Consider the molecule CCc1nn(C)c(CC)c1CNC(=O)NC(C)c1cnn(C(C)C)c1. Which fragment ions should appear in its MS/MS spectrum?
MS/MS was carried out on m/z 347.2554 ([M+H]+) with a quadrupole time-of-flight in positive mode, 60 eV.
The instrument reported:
strong (>30%): 95.061 [C5H7N2+] 123.092 [C7H11N2+] 139.123 [C8H15N2+] 151.124 [C9H15N2+]
medium (5-30%): 70.065 82.065 83.060 [C4H7N2+] 109.076 [C6H9N2+] 111.092 [C6H11N2+] 121.076 [C7H9N2+] 135.092 [C8H11N2+] 136.100 [C8H12N2+] 137.107 [C8H13N2+] 194.129 [C10H16N3O+]
weak (<5%): 68.049 138.067 [C6H8N3O+]
Collision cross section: 186.7
